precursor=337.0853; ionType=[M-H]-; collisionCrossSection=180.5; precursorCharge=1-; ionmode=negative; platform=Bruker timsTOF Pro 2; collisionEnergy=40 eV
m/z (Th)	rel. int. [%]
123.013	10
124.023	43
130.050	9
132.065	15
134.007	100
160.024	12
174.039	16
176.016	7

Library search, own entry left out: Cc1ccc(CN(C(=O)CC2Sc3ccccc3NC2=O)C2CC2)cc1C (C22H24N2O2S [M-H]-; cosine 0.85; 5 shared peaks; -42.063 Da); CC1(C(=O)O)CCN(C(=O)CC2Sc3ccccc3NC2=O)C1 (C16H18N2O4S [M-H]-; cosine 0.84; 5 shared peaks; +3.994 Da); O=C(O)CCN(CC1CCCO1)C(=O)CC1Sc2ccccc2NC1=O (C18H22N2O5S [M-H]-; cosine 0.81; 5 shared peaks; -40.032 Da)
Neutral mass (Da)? 338.0936
Neutral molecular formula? C15H18N2O5S
Which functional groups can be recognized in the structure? carboxylic acid; amide; lactam; methoxy; thioether; benzene ring
Assigned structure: COCCN(CC(=O)O)C(=O)CC1Sc2ccccc2NC1=O
Compound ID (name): 2-[N-(2-methoxyethyl)-2-(3-oxo-3,4-dihydro-2H-1,4-benzothiazin-2-yl)acetamido]acetic acid
